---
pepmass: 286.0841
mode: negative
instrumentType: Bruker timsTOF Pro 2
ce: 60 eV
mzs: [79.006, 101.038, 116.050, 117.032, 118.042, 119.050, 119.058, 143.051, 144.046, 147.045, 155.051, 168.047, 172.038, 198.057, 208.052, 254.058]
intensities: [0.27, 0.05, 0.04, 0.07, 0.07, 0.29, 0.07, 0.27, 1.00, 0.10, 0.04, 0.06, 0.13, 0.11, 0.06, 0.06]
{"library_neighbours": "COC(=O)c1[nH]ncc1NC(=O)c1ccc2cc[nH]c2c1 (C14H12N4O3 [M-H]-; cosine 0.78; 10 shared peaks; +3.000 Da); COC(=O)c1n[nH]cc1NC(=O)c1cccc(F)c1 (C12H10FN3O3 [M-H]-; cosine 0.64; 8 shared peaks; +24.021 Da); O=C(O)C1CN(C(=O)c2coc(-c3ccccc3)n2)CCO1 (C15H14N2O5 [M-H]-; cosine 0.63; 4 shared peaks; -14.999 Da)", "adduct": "[M-H]-", "formula": "C14H13N3O4", "rdbe": "10", "smiles": "COC(=O)c1n[nH]cc1NC(=O)c1ccc2c(c1)CCO2"}
